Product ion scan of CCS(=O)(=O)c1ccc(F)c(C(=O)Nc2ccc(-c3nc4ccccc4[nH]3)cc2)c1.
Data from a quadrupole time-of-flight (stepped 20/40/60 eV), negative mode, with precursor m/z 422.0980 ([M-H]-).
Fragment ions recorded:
mid, 5-30%:
187.023,207.080,309.090,310.097 [C20H12N3O-],329.096,330.104 [C20H13FN3O-]
high, >30%:
234.067 [C14H8N3O-],422.097 [C22H17FN3O3S-]
Ion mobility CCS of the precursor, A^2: 200.9
